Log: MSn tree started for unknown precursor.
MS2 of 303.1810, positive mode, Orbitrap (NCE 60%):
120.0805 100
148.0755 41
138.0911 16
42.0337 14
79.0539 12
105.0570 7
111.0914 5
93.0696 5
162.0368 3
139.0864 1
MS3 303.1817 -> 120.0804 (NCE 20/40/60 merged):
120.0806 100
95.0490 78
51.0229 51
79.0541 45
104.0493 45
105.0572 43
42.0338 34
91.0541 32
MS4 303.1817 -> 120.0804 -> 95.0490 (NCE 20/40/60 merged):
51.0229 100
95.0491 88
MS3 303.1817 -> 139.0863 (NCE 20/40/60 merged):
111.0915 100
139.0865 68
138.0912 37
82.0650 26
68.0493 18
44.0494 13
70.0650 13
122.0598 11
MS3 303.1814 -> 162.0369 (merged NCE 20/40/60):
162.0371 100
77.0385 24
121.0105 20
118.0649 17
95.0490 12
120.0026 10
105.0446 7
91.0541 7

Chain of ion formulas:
C16H23N4O2+ -(C8H13N3O2)-> C8H10N+
C16H23N4O2+ -(C9H12N2O)-> C7H11N2O+
1. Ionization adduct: [M+H]+
2. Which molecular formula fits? C16H22N4O2
3. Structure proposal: CN(C)c1cccc(C(=O)N2CC(N3CCNC(=O)C3)C2)c1
